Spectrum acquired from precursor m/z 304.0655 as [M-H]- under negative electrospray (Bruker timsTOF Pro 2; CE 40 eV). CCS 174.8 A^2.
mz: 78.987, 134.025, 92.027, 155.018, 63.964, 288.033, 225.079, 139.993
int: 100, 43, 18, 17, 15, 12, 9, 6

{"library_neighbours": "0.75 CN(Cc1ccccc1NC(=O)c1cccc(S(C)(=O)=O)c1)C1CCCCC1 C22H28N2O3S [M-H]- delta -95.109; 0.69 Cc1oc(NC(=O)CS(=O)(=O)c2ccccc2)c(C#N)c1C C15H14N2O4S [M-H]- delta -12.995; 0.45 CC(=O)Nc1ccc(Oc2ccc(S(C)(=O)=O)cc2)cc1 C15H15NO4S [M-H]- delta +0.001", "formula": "C15H15NO4S", "precursor_ion": "C15H14NO4S-", "smiles": "COc1cccc(NC(=O)c2cccc(S(C)(=O)=O)c2)c1", "name": "3-methanesulfonyl-N-(3-methoxyphenyl)benzamide"}
